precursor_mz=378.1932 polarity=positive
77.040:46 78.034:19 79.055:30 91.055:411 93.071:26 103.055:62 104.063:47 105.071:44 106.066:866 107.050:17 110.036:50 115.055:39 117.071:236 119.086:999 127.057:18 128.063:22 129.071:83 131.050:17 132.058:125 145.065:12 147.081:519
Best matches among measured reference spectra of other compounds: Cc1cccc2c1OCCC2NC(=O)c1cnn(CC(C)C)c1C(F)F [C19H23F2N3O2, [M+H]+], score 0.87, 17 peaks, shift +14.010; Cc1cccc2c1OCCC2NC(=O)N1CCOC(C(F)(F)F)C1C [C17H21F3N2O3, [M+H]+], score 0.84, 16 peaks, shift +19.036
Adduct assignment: [M+H]+
Candidate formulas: C15H29Cl2N7 (-0.6 ppm), C21H23N5O2 (+2.0 ppm), C20H28ClN3O2 (-2.9 ppm), C18H27N5O2S (-7.0 ppm), C14H30ClF2N3O4 (-8.9 ppm); 60 CHNOPSFCl formulas within 10 ppm
Write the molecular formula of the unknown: C21H23N5O2
Major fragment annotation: 147.081 C10H11O+; 129.071 C10H9+; 119.086 C9H11+; 117.071 C9H9+; 110.036 C4H4N3O+; 106.066 C7H8N+; 103.055 C8H7+; 91.055 C7H7+
Informative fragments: 91.055 = benzyl/tropylium, 77.040 = phenyl
Which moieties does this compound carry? urea, benzene ring, pyridine, pyrazole
Inferred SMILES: Cc1cccc2c1OCCC2NC(=O)Nc1ccn(CCc2ccncc2)n1
Which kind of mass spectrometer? Bruker timsTOF Pro 2
Which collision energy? 60 eV
Collision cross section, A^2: 181.2
